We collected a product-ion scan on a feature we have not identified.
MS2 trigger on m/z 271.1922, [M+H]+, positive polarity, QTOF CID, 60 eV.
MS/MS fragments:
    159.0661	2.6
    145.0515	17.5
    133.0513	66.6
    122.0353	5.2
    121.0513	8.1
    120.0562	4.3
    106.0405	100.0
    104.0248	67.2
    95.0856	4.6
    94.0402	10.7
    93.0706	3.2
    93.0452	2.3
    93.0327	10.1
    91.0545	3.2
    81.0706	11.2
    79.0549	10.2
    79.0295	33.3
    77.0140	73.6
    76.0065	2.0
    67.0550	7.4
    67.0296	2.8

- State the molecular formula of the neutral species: C16H22N4
- Structure, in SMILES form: N#Cc1cnc(N2CCCC2CCC2CCCC2)cn1
- Which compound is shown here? 5-[2-(2-cyclopentylethyl)pyrrolidin-1-yl]pyrazine-2-carbonitrile
